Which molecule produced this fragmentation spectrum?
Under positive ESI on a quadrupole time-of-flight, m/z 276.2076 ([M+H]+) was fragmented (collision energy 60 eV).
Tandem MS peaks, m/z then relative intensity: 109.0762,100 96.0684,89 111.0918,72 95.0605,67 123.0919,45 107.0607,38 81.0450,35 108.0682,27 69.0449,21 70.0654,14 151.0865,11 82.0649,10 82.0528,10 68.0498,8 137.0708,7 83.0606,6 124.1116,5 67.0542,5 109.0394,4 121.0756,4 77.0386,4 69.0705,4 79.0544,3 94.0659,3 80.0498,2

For [M+H]+ the neutral molecule weighs 276.2076 - 1.0073 = 275.2003.
Formula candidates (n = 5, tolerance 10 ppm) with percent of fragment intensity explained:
C16H25N3O +2.0 ppm, 100%
C13H26FN3O2 -2.1 ppm, 41%
C14H30NO2P -4.0 ppm, 7%
C15H30ClNO -4.6 ppm, 3%
C9H22FN9 +7.6 ppm, 89%
Fragment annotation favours C16H25N3O, with a +2.0 ppm error and RDBE of 6.
Product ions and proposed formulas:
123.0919 C7H11N2+, loss of C9H15NO
111.0918 C6H11N2+, loss of C10H15NO
109.0762 C6H9N2+, loss of C10H17NO
108.0682 C6H8N2+, loss of C10H18NO
107.0607 C6H7N2+, loss of C10H19NO
96.0684 C5H8N2+, loss of C11H18NO
95.0605 C5H7N2+, loss of C11H19NO
81.0450 C4H5N2+, loss of C12H21NO
69.0449 C3H5N2+, loss of C13H21NO
So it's CC(C)c1nccn1CC(=O)N(C1CCCC1)C1CC1, which fits C16H25N3O.
